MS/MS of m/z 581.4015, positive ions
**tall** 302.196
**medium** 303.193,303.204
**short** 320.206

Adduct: [2M+Na]+
Formula: C14H25N5O
Fragments: 302.196 C14H25N5NaO+
Instrument: Bruker timsTOF Pro 2
Collision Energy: 60 eV
Ccs: 253.1
